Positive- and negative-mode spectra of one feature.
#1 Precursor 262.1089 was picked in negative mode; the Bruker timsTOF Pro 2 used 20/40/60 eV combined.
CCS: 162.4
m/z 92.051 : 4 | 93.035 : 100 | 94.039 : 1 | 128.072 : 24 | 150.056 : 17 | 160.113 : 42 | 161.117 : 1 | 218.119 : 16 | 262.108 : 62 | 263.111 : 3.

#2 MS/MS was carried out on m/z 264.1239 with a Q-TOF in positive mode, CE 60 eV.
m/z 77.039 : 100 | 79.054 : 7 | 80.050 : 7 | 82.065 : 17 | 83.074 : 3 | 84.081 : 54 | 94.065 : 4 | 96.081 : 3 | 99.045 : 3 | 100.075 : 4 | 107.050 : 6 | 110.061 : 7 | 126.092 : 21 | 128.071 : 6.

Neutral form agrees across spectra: 263.1162 from 262.1089 as [M-H]-, 263.1166 from 264.1239 as [M+H]+.
{"formula": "C14H17NO4", "fragments": "from the [M-H]- precursor, 218.119 C13H16NO2-; 160.113 C11H14N-; 150.056 C8H8NO2-; 128.072 C6H10NO2-; 93.035 C6H5O-", "smiles": "O=C(O)C1CCCN(C(=O)COc2ccccc2)C1", "name": "1-(2-phenoxyacetyl)piperidine-3-carboxylic acid"}
